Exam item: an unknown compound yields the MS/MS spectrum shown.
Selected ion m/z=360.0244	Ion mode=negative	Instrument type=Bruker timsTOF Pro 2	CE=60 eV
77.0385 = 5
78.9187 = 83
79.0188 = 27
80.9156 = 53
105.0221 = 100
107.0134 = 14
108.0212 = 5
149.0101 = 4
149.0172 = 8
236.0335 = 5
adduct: [M-H]-
formula: C17H16BrNO3
groups: amide, benzene ring, aryl bromide
smiles: CCc1cc(Br)ccc1NC(=O)c1ccc2c(c1)OCCO2
